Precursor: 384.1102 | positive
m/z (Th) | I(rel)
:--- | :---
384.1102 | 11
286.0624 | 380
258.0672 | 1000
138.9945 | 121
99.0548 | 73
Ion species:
[M+H]+
Formula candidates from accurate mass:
C20H18ClN3O3 (-1.9 ppm), C20H21Cl2F2N (+2.6 ppm), C12H20Cl2FN7O2 (-2.7 ppm); 70 CHNOPSFCl formulas within 5 ppm
Neutral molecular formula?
C20H18ClN3O3
Ring/double-bond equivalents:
13
Can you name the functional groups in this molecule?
amide, benzene ring, aryl chloride
Tentative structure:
Cc1cc(NC(=O)C(Cc2ccccc2)NC(=O)c2ccccc2Cl)no1
MS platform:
Orbitrap ID-X
CE:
NCE 15
